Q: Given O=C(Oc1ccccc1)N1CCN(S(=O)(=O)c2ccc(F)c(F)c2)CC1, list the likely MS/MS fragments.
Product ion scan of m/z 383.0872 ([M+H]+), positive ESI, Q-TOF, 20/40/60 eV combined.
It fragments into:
112.0638 5 C5H8N2O+
113.0201 55 C6H3F2+
127.0508 4
141.0263 16
160.9872 2
176.9822 34 C6H3F2O2S+
247.0353 2
263.0672 4 C10H13F2N2O2S+
289.0460 100 C11H11F2N2O3S+
Ion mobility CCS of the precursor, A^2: 183.9
